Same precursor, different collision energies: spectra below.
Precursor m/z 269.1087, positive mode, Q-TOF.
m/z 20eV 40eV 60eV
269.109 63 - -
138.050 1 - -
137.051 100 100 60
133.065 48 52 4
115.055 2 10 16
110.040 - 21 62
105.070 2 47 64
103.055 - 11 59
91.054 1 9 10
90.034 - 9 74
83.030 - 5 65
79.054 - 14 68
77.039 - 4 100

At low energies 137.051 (C7H6FN2+) dominates the spectrum; 77.039 (C6H5+) does so at high energies.
1. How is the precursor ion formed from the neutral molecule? [M+H]+
2. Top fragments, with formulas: 137.051 C7H6FN2+, 133.065 C9H9O+, 110.040 C6H5FN+, 105.070 C8H9+, 103.055 C8H7+, 91.054 C7H7+, 90.034 C6H4N+, 79.054 C6H7+
3. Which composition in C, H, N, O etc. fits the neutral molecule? C16H13FN2O
4. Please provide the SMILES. N#Cc1ccc(NC2c3ccccc3CC2O)c(F)c1
